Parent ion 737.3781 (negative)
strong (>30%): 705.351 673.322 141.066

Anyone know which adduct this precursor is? [M-H]-
neutral_monoisotopic_mass: 738.3853
Candidate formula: C40H50N8O6
Predicted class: Amino acids, peptides, and analogues
Which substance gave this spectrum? Daclatasvir
Output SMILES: COC(=O)NC(C(=O)N1CCCC1c1ncc(-c2ccc(-c3ccc(-c4cnc(C5CCCN5C(=O)C(NC(=O)OC)C(C)C)[nH]4)cc3)cc2)[nH]1)C(C)C
Which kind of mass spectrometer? Orbitrap ID-X
Energy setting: 20% (normalized)
